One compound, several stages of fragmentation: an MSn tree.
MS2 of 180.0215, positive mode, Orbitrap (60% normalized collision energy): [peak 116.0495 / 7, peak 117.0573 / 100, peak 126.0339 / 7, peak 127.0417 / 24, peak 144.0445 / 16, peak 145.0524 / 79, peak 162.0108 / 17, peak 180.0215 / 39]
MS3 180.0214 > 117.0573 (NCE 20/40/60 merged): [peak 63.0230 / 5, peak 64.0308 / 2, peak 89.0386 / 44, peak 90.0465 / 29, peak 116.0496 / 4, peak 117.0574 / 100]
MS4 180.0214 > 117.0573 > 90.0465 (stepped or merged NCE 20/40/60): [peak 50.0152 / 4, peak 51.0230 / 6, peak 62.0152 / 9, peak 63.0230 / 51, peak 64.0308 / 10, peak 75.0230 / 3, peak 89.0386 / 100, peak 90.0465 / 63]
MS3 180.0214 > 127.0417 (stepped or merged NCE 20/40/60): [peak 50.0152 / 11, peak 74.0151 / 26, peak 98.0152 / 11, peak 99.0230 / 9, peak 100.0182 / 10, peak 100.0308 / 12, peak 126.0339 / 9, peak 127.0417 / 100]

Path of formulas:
C9H7ClNO+ -(CClO)-> C8H7N+ -(CHN)-> C7H6+
C9H7ClNO+ -(ClH2O)-> C9H5N+
1. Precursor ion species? [M+H]+
2. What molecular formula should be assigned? C9H6ClNO
3. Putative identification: 5-CHLORO-8-HYDROXYQUINOLINE
4. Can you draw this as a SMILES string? Oc1ccc(Cl)c2cccnc12
